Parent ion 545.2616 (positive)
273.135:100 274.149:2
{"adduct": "[2M+H]+", "formula": "C14H16N4O2", "smiles": "Cc1cc(C(=O)N2CCC(c3nnc[nH]3)C2)ccc1O", "instrument": "Bruker timsTOF Pro 2", "collision_energy": "20 eV", "ccs": "232.9"}
